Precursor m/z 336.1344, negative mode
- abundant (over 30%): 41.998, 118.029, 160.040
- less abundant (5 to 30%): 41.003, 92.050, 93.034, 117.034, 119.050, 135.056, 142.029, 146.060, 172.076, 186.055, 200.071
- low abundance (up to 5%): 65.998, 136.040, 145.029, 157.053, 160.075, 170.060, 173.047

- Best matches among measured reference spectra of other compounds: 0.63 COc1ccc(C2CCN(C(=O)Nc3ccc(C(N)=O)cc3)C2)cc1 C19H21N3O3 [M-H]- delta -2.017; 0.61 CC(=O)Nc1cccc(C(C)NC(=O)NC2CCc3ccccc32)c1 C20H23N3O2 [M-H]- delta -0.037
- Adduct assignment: [M-H]-
- Which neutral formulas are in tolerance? C14H20ClN7O (-0.3 ppm), C11H20F5N3O3 (-2.4 ppm), C19H19N3O3 (-2.9 ppm), C12H24N3O6P (+4.2 ppm); 24 CHNOPSFCl formulas within 5 ppm
- what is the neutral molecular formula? C19H19N3O3
- Which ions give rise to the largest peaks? 160.040 C9H6NO2-; 118.029 C7H4NO-; 117.034 C8H5O-; 92.050 C6H6N-; 41.998 CNO-
- Class-specific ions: 41.998 = cyanate
- Molecular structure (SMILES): Cc1ccc(C(=O)NCCCNc2cc(=O)oc3ccccc23)cn1
- Instrument: Orbitrap ID-X
- CE: NCE 60%
